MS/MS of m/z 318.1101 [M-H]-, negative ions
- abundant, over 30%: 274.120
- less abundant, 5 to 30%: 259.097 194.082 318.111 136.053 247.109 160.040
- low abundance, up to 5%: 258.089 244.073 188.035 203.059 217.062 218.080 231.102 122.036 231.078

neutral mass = 319.1168
candidate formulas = C16H21N3S2 (-1.0 ppm), C15H17N3O5 (+1.7 ppm), C9H22ClN3O7 (+8.6 ppm), C7H20Cl2FN9 (-9.1 ppm); 48 CHNOPSFCl formulas within 10 ppm
formula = C15H17N3O5
precursor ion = C15H16N3O5-
smiles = N(C(=O)c1cc(OC)c(C)c(OC)c1)c1cnn(CC(=O)O)c1
instrument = Bruker timsTOF Pro 2
collision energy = 20/40/60 eV combined
ccs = 177.3
